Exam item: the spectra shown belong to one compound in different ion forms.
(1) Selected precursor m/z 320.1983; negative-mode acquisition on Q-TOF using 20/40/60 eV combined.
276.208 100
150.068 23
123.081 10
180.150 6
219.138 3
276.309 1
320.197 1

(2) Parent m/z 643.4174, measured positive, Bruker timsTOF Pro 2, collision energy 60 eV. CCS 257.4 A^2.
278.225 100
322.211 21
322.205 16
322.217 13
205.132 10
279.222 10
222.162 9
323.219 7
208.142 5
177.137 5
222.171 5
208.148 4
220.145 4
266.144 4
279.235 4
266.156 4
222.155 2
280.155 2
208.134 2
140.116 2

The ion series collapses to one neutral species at 321.2056 from 320.1983 as [M-H]-, 321.2051 from 643.4174 as [2M+H]+.
{"formula": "C17H27N3O3", "fragments": "from the [M-H]- precursor, 276.208 C16H26N3O-, 180.150 C10H18N3-, 150.068 C7H8N3O-", "smiles": "CC(C)Cn1ncc(NC(=O)C2(C(=O)O)CCCC2)c1C(C)C"}
